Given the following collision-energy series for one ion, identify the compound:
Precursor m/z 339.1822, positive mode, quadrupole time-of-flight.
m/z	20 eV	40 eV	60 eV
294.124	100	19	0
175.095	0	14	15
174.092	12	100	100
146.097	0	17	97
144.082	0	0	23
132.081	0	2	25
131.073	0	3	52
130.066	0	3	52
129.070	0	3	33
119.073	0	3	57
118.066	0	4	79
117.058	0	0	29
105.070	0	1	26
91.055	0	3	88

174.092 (C11H12NO+) becomes the base peak at high energy, while 294.124 (C17H16N3O2+) holds that role at low energy.
adduct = [M+H]+
fragments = 294.124 C17H16N3O2+, 174.092 C11H12NO+, 146.097 C10H12N+, 144.082 C10H10N+, 132.081 C9H10N+, 131.073 C9H9N+, 130.066 C9H8N+, 129.070 C10H9+
formula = C19H22N4O2
smiles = CCNC(=O)c1ccc(NCc2cccc(N3CCCC3=O)c2)nc1
